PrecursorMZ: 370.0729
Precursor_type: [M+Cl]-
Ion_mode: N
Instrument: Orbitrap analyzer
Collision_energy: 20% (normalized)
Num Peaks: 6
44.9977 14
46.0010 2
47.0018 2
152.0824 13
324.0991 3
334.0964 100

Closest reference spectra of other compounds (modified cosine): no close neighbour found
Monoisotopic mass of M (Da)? 335.1037
Which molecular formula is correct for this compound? C16H18ClN3O3
Precursor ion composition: C16H18Cl2N3O3-
Determine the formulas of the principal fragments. 334.0964 C16H17ClN3O3-; 152.0824 C7H10N3O-; 44.9977 CHO2-
